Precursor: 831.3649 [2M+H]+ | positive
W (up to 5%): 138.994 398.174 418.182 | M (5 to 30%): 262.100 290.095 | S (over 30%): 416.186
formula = C21H26ClN5O2
smiles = c1ccc(C(=O)N2C(C(=O)NCc3nncn3CC)CC3CCCCC32)cc1Cl
name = 1-(3-chlorobenzoyl)-N-[(4-ethyl-4H-1,2,4-triazol-3-yl)methyl]-octahydro-1H-indole-2-carboxamide
instrument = Bruker timsTOF Pro 2
collision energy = 20/40/60 eV combined
ccs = 283.6
